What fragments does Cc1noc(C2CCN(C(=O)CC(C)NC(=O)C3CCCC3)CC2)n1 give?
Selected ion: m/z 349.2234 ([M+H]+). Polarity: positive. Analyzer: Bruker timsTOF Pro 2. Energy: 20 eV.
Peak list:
         No.          m/z  abundance %   Annotation
===================================================
           1      349.225           20  C18H29N4O3+
           2      253.167            7  C12H21N4O2+
           3      236.141           10  C12H18N3O2+
           4      182.119          100   C10H16NO2+
           5      168.114           35    C8H14N3O+
           6      140.108           12     C8H14NO+
           7       86.061            3      C4H8NO+
Collision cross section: 192.1
